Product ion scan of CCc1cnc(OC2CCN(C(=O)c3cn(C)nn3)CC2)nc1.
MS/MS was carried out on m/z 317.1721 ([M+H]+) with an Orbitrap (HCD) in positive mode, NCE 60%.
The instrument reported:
42.034; 61 C2H4N+ / 67.054; 8 C5H7+
69.070; 8 C5H9+ / 80.049; 11 C5H6N+
82.065; 42 C5H8N+ / 84.044; 100 C4H6NO+
91.054; 10 / 94.065; 11 C6H8N+
109.076; 9 C6H9N2+ / 110.035; 21 C4H4N3O+
125.071; 65 C6H9N2O+ / 128.045; 74
